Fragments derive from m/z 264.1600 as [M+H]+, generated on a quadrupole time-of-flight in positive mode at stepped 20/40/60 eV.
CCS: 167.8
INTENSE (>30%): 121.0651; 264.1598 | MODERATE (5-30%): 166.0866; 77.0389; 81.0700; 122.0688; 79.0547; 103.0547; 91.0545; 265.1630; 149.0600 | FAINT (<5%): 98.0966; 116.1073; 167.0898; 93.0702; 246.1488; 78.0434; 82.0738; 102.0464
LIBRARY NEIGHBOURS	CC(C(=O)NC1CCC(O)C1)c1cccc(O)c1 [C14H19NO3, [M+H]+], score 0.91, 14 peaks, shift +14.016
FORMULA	C15H21NO3
FRAGMENTS	166.0866 C9H12NO2+, 121.0651 C8H9O+, 77.0389 C6H5+
GROUPS	amide; phenol; alcohol; benzene ring
SMILES	Cc1ccc(CC(=O)NC2CCC(O)CC2)cc1O
